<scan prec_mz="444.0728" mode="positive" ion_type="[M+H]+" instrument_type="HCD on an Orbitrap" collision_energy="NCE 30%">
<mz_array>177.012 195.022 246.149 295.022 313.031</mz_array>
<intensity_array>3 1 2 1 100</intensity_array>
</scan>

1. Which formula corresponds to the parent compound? C17H21N3O5S3
2. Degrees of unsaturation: 9
3. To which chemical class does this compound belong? Carboxylic acids and derivatives / Carboxylic acid derivatives
4. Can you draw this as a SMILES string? CN(C(=O)c1cc(-c2cccs2)n(C2CCS(=O)(=O)C2)n1)C1CCS(=O)(=O)C1
